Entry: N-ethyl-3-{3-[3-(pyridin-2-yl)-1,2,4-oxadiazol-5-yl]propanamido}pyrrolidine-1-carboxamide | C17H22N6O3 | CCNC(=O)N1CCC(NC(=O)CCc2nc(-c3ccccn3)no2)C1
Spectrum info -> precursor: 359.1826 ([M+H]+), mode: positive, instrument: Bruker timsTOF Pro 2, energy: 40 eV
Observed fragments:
HIGH, 30-100% | 70.0655 [C4H8N+]	120.0560 [C6H6N3+]	174.0666 [C9H8N3O+]	201.0778 [C10H9N4O+]
MID, 5-30% | 87.0923 [C4H11N2+]	141.0662 [C6H9N2O2+]	152.0710 [C8H10NO2+]	167.0822 [C8H11N2O2+]	169.0977 [C8H13N2O2+]	202.0619 [C10H8N3O2+]	288.1462 [C14H18N5O2+]	314.1244 [C15H16N5O3+]
Ion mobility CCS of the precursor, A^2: 179.1
